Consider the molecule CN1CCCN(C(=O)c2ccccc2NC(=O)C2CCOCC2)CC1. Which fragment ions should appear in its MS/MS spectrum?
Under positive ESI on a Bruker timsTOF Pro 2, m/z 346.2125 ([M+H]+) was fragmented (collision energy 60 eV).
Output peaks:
# >30%
92.0502 [C6H6N+] / 115.1236 [C6H15N2+] / 120.0451 [C7H6NO+] / 146.0241 [C8H4NO2+]
# 5-30%
83.0495 [C5H7O+] / 87.0924 [C4H11N2+] / 130.0652 [C9H8N+] / 132.0452 [C8H6NO+] / 142.0652 [C10H8N+] / 143.0729 [C10H9N+] / 148.0399 [C8H6NO2+] / 158.0609 [C10H8NO+] / 168.0808 [C12H10N+] / 170.0602 [C11H8NO+] / 184.0760 [C12H10NO+] / 186.0560 [C11H8NO2+] / 186.0920 [C12H12NO+] / 188.0711 [C11H10NO2+] / 214.0864 [C13H12NO2+] / 232.0978 [C13H14NO3+]
CCS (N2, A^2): 179.5
